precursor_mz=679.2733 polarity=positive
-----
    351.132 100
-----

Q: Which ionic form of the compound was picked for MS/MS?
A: [2M+Na]+
Q: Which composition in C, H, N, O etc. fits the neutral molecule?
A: C18H20N2O4
Q: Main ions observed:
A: 351.132 C18H20N2NaO4+
Q: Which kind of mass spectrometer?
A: Bruker timsTOF Pro 2
Q: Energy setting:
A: stepped 20/40/60 eV
Q: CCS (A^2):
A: 235.8
